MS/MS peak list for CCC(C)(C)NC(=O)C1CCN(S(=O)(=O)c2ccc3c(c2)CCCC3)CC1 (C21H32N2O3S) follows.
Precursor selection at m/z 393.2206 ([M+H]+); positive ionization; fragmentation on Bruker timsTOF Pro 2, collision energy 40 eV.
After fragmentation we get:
s 30-100%: 131.086 195.048 224.075 278.122. m 5-30%: 82.065 159.092 197.045 306.117. w 0-5%: 91.055 98.061 126.055 226.073 280.119.
